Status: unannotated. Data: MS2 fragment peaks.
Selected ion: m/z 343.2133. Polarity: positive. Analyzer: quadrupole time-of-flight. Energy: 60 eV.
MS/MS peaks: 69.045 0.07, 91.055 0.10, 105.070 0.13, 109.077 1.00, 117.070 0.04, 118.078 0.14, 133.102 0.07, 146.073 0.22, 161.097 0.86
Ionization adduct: [M+H]+. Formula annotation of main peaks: 161.097 C11H13O+, 146.073 C8H8N3+, 109.077 C6H9N2+. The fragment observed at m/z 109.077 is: C6H9N2+. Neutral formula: C19H26N4O2. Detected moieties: amide, benzene ring, imidazole. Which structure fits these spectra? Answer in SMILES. c1c[nH]c(C(C)(C)NC(=O)CNC(=O)c2ccc(C(C)(C)C)cc2)n1.
